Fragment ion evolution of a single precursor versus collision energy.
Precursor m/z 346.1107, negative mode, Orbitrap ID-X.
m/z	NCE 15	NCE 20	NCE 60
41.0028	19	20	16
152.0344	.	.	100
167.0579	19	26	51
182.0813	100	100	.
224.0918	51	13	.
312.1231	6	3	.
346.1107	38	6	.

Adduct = [M-H]-
Fragments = 224.0918 C11H14NO4-, 182.0813 C9H12NO3-, 41.0028 C2HO-
Formula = C18H21NO4S
Name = 2-(benzylsulfanyl)-N-(3,4,5-trimethoxyphenyl)acetamide
Smiles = O(C)c1cc(NC(=O)CSCc2ccccc2)cc(OC)c1OC
